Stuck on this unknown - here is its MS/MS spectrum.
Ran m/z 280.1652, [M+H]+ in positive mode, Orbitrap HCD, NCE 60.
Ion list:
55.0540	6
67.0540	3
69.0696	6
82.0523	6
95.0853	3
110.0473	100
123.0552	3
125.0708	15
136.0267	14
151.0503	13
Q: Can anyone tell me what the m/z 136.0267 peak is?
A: C6H4N2O2+
Q: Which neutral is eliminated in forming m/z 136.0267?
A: C8H18NO
Q: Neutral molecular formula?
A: C14H21N3O3
Q: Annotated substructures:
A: methoxy, urea, pyridine
Q: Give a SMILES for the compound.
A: CCC1(NC(=O)Nc2cccnc2OC)CCOCC1
